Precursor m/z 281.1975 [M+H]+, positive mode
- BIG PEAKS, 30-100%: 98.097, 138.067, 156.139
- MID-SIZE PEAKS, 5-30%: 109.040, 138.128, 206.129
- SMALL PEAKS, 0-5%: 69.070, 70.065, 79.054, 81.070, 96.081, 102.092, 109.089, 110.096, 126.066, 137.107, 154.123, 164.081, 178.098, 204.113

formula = C14H24N4O2
fragments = 206.129 C11H16N3O+; 156.139 C9H18NO+; 138.067 C6H8N3O+; 109.040 C5H5N2O+; 98.097 C6H12N+
smiles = CC(O)CN1CCC(CNc2nccc(OC)n2)CC1
instrument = Bruker timsTOF Pro 2
collision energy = 40 eV
ccs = 163.9
